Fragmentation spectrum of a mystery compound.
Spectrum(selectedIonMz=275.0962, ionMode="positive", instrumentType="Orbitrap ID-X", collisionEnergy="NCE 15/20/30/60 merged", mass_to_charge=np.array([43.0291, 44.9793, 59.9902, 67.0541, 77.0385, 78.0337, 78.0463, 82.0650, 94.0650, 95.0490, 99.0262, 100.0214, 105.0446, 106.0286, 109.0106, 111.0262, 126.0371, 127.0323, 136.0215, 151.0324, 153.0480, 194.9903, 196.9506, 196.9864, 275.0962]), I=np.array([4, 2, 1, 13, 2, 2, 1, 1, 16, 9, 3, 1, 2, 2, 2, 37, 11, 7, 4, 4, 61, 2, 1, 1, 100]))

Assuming [M+H]+, subtracting the adduct gives 275.0962 - 1.0073 = 274.0889 Da for the neutral.
Tolerance 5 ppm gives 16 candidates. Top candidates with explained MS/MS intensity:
C13H14N4OS +0.3 ppm, 98%
C12H16ClFN2O2 +1.8 ppm, 63%
C9H17ClF2N2O3 -2.4 ppm, 38%
C10H15FN4O2S -3.8 ppm, 98%
Coverage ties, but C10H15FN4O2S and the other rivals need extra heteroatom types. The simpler C13H14N4OS is right (+0.3 ppm; RDBE 9).
MS2 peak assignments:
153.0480 C7H9N2S+, loss of C6H6N2O
151.0324 C7H7N2S+, loss of C6H8N2O
136.0215 C7H6NS+, loss of C6H9N3O
127.0323 C5H7N2S+, loss of C8H8N2O
126.0371 C6H8NS+, loss of C7H7N3O
Annotation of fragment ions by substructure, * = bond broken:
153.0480 *C1CCc2nc(N)sc2C1
151.0324 *C1CCc2nc(N)sc2C1
136.0215 *c1nc2c(s1)CC(*)CC2
The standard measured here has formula C13H14N4OS and structure Nc1nc2c(s1)CC(NC(=O)c1ccncc1)CC2.
